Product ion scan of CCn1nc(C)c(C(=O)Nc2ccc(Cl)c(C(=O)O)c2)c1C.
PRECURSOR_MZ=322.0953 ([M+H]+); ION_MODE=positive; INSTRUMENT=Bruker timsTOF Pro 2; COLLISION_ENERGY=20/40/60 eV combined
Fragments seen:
# ABUNDANT (above 30% of base peak)
123.0560 [C6H7N2O+],151.0873 [C8H11N2O+],322.0956 [C15H17ClN3O3+]
# LESS ABUNDANT (5-30%)
97.0768 [C5H9N2+],125.1078 [C7H13N2+],170.0011 [C7H5ClNO2+],304.0855 [C15H15ClN3O2+]
# LOW ABUNDANCE (below 5%)
82.0304,99.0000,106.0290 [C6H4NO+],134.0252 [C7H4NO2+],154.0072 [C7H5ClNO+]
